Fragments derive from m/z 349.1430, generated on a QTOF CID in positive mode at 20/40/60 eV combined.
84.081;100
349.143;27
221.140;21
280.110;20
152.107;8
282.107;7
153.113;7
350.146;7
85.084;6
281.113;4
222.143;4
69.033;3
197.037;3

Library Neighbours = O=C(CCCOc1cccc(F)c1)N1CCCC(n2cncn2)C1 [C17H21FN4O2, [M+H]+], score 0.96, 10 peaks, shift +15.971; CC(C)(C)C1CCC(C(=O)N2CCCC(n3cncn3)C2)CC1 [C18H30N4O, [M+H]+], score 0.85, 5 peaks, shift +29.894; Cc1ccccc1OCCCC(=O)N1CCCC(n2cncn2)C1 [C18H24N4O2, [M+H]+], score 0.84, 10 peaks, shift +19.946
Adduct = [M+H]+
Formula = C17H21ClN4O2
Precursor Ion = C17H22ClN4O2+
Diagnostic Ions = 84.081 = tetrahydropyridinium (piperidine type)
Groups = amide; benzene ring; piperidine; aryl chloride
Name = 4-(2-chlorophenoxy)-1-[3-(1H-1,2,4-triazol-1-yl)piperidin-1-yl]butan-1-one
Smiles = O=C(CCCOc1ccccc1Cl)N1CCCC(n2cncn2)C1
